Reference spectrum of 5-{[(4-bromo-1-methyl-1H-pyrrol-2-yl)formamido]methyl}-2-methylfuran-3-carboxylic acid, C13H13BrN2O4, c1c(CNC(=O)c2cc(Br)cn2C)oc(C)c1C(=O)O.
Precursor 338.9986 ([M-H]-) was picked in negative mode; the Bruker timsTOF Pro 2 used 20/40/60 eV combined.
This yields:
- +++, above 30% of base peak: 78.920 [Br-] 295.009 [C12H12BrN2O2-]
- ++, 5-30%: 108.045 [C6H6NO-] 136.040 [C7H6NO2-] 143.945 [C4H3BrN-] 200.967 [C6H6BrN2O-] 238.983 338.998 [C13H12BrN2O4-]
Collision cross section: 184.3
